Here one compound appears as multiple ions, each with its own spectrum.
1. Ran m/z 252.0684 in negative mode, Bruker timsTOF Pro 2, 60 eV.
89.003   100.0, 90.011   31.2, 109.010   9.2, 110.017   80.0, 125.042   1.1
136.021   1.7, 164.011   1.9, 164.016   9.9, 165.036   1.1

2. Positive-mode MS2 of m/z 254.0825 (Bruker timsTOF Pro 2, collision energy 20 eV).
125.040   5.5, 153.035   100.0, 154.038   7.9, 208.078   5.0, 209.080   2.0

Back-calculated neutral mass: 253.0757 from 252.0684 as [M-H]-, 253.0752 from 254.0825 as [M+H]+.
Elemental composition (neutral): C12H12FNO4. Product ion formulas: from the [M-H]- precursor, 164.016 C8H3FNO2-, 110.017 C6H3FO-, 109.010 C6H2FO-, 90.011 C6H2O-, 89.003 C6HO-. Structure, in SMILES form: COc1cc(C(=O)NC2(C(=O)O)CC2)ccc1F.
